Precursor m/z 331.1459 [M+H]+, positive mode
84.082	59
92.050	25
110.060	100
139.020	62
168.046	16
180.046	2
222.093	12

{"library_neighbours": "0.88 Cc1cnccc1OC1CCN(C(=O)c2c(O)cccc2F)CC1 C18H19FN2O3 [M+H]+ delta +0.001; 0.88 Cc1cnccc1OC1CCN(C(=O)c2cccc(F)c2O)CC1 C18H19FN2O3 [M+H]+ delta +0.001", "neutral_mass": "330.1380", "candidate_formulas": "C9H21F2N6O3P (+1.6 ppm), C18H19FN2O3 (+2.0 ppm), C10H18N8O5 (-4.2 ppm), C10H24ClFN6OS (-5.6 ppm); 58 CHNOPSFCl formulas within 10 ppm", "formula": "C18H19FN2O3", "fragments": "222.093 C12H13FNO2+; 168.046 C8H7FNO2+; 139.020 C7H4FO2+; 110.060 C6H8NO+; 92.050 C6H6N+; 84.082 C5H10N+", "smiles": "Cc1cccc(OC2CCN(C(=O)c3c(O)cccc3F)CC2)n1", "instrument": "Bruker timsTOF Pro 2", "collision_energy": "40 eV", "ccs": "168.9"}
